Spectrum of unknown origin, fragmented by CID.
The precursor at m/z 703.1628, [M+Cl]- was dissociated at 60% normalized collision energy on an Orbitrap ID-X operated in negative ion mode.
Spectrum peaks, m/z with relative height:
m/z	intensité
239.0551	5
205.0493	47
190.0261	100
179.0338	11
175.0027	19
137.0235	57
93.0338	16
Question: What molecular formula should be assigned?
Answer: C30H36O17
Question: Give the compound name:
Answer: Tenuifoliside B
Question: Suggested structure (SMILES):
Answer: COc1cc(C=CC(=O)OC2C(O)C(CO)OC2(CO)OC2OC(COC(=O)c3ccc(O)cc3)C(O)C(O)C2O)cc(OC)c1O
Question: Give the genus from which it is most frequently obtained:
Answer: Polygala
